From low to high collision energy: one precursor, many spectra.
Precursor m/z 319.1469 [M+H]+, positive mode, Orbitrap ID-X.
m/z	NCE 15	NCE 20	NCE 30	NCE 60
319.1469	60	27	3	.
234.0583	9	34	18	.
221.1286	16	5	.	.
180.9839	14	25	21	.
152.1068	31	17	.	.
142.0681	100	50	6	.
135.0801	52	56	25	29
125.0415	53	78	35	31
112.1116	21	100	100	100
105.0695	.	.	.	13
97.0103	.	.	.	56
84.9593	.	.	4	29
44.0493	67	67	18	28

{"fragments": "221.1286 C12H17N2O2+, 152.1068 C9H14NO+, 142.0681 C7H12NS+, 135.0801 C9H11O+, 125.0415 C7H9S+, 105.0695 C8H9+, 97.0103 C5H5S+, 44.0493 C2H6N+", "formula": "C17H22N2O2S", "smiles": "O=C(NCCc1ccc(OC)cc1)NC(C)Cc1cccs1"}
